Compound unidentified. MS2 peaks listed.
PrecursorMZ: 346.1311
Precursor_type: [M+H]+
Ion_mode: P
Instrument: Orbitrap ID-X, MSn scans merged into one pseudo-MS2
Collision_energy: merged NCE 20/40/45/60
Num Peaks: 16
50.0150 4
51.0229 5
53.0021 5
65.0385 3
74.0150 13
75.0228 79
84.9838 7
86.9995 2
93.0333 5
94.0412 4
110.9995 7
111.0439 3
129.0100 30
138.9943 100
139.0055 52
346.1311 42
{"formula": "C18H20ClN3O2", "smiles": "O=C(c1ccccc1Cl)N1CCCC(Cc2nc(C3CC3)no2)C1"}
